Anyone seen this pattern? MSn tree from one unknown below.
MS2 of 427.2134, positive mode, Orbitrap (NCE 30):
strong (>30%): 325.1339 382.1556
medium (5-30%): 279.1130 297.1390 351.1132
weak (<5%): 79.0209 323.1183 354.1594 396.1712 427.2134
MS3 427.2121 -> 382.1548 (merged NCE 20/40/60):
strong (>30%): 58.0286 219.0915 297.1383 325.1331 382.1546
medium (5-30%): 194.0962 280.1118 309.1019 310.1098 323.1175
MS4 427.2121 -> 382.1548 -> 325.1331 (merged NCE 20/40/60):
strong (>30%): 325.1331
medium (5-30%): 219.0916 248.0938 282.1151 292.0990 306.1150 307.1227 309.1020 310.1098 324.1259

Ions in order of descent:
C26H27N4O2+ -(C2H7N)-> C24H20N3O2+ -(C2H3NO)-> C22H17N2O+
Question: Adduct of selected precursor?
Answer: [M+H]+
Question: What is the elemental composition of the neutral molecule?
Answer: C26H26N4O2
Question: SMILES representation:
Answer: CNC(=O)c1ccc2c(C(=Nc3cccc(CN(C)C)c3)c3ccccc3)c(O)[nH]c2c1
Question: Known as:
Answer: MEK inhibitor
